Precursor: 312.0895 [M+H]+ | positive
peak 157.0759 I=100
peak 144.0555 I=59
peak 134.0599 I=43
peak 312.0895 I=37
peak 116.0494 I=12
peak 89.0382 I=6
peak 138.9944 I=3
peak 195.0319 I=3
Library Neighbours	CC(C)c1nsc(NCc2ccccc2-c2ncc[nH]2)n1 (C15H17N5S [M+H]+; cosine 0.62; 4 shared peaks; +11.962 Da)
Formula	C17H14ClN3O
Groups	amide, benzene ring, indole, aryl chloride
Smiles	c1(C(=O)NN=C(C)c2ccc3[nH]ccc3c2)ccc(Cl)cc1
Instrument	Orbitrap ID-X
Collision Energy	NCE 20/30/60 merged
